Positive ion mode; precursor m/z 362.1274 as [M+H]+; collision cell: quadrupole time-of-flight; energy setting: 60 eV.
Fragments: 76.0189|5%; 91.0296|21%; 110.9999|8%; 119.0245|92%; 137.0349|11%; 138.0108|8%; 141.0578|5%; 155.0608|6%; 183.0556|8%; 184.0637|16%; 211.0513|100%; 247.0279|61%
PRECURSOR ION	C18H21ClN3O3+
FORMULA	C18H20ClN3O3
GROUPS	urea; benzene ring; pyridine; morpholine; aryl chloride
SMILES	CC1CN(C(=O)Nc2ccnc(Oc3ccccc3Cl)c2)CC(C)O1
NAME	(2R,6S)-N-[2-(2-chlorophenoxy)pyridin-4-yl]-2,6-dimethylmorpholine-4-carboxamide
